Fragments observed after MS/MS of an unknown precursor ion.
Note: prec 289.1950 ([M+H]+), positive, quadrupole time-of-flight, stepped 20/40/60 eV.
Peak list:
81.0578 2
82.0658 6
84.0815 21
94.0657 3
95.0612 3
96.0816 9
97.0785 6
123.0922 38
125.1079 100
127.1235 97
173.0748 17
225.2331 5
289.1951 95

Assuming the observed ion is [M+H]+, M is 289.1950 - 1.0073 = 288.1877 Da.
Note: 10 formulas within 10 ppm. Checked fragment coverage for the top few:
C12H22F2N6 +1.1 ppm, 78%
C14H28N2O2S +2.0 ppm, 85%
C14H25FN2O3 +9.7 ppm, 78%
Scoring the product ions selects C14H28N2O2S (mass error +2.0 ppm, RDBE 2).
Fragment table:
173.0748 C7H13N2OS+, loss of C7H16O
127.1235 C7H15N2+, loss of C7H14O2S
125.1079 C7H13N2+, loss of C7H16O2S
123.0922 C7H11N2+, loss of C7H18O2S
84.0815 C5H10N+, loss of C9H19NO2S
Parts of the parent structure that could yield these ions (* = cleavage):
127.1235 *N1CCN2CCCC2C1
125.1079 *N1CCN2CCCC2C1
123.0922 *N1CCN2CCCC2C1
Pretty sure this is CCCC(CCC)S(=O)(=O)N1CCN2CCCC2C1 - formula checks out as C14H28N2O2S.
